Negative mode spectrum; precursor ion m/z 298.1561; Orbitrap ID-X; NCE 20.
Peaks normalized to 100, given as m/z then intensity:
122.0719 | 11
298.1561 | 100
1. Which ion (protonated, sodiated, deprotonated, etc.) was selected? [M-H]-
2. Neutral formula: C17H21N3O2
3. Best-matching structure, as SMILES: COc1ccc(CC(C)C(=O)Nc2cc(C3CC3)[nH]n2)cc1
